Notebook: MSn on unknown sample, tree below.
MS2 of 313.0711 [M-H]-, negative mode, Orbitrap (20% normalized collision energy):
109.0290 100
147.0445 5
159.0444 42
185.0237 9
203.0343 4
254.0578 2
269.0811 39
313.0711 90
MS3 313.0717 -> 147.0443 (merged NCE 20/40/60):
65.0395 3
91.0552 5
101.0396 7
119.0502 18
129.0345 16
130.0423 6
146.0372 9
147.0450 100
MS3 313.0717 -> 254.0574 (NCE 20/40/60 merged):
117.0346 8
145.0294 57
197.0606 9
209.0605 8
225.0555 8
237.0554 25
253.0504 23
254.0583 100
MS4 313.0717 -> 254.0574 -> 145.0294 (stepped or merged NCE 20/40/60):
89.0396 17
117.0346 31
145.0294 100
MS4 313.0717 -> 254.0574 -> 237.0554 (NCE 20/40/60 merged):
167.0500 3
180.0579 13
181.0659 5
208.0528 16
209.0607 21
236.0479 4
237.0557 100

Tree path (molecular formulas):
C17H13O6- -(C8H6O4)-> C9H7O2-
Formula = C17H14O6
Name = salvianolic acid F
Smiles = O=C(O)C=Cc1ccc(O)c(O)c1C=Cc1ccc(O)c(O)c1
